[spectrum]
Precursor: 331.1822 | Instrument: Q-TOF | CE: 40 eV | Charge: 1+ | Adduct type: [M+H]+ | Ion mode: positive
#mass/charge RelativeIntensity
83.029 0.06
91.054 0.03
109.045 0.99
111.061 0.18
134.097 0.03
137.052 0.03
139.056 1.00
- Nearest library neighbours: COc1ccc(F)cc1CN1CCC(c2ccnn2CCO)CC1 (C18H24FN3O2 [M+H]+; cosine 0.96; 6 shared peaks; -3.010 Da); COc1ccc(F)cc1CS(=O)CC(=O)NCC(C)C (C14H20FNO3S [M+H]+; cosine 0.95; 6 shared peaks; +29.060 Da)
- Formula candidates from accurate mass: C12H23FN8S (-0.4 ppm), C10H26N4O8 (-0.4 ppm), C19H23FN2O2 (+1.7 ppm), C14H23F5N2O (+5.7 ppm), C9H27ClN8OS (+9.7 ppm); 37 CHNOPSFCl formulas within 10 ppm
- Formula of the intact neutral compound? C19H23FN2O2
- Fragment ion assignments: 139.056 C8H8FO+; 111.061 C7H8F+; 109.045 C7H6F+; 91.054 C7H7+; 83.029 C5H4F+
- Which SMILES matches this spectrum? COc1ccc(F)cc1CN(C)CC(=O)Nc1cccc(C)c1C
